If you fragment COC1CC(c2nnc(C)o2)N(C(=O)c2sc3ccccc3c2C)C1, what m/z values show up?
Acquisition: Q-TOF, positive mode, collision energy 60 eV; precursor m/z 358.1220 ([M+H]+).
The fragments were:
TALL (30-100%): 147.0272 [C9H7S+]	175.0223 [C10H7OS+] | MEDIUM (5-30%): 103.0551 | SHORT (0-5%): 115.0549
Ion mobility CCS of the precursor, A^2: 184.2
